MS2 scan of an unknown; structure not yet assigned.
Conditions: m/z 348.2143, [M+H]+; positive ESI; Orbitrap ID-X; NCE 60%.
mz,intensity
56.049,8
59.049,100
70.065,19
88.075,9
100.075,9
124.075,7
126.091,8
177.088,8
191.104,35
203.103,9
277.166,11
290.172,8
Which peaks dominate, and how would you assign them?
191.104 C8H11N6+; 70.065 C4H8N+; 59.049 C3H7O+
So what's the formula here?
C16H25N7O2
In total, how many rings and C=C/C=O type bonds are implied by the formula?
8
Resolved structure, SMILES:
COCCn1c(-c2ccnn2C)nnc1N1CCN2CCOCC2C1
